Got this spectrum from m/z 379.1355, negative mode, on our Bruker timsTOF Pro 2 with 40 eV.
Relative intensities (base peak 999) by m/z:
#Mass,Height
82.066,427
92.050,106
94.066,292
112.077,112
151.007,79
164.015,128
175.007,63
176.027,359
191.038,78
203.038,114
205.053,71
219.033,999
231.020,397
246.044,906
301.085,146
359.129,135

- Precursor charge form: [M-H]-
- Write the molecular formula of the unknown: C18H22ClFN4O2
- Predicted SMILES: c1cc(Cl)ccc1-n1ncc(NC(=O)N2CCCOC(CF)C2)c1CC
- Common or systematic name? N-[1-(4-chlorophenyl)-5-ethyl-1H-pyrazol-4-yl]-2-(fluoromethyl)-1,4-oxazepane-4-carboxamide
